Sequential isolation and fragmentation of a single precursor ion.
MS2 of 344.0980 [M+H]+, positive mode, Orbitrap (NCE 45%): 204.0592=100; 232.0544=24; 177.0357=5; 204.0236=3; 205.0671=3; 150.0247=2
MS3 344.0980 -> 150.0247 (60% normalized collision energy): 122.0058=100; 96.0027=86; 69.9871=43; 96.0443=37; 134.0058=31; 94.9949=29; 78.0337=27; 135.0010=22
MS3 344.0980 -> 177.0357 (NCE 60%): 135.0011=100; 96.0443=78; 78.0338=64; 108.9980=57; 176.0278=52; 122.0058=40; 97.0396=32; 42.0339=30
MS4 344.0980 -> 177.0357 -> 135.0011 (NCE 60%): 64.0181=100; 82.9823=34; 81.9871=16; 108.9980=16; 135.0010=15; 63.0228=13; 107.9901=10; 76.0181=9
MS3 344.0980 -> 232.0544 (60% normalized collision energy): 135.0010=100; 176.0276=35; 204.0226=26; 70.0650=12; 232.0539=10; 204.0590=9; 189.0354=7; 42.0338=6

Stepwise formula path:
C16H15FN5OS+ -(C8H8FN2O)-> C8H7N3S+ -(C2H4N)-> C6H3N2S+
C16H15FN5OS+ -(C5H5FN2)-> C11H10N3OS+
1. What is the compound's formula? C16H14FN5OS
2. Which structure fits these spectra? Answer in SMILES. O=C(Nc1ccncc1F)C1CCCN1c1ncnc2sccc12
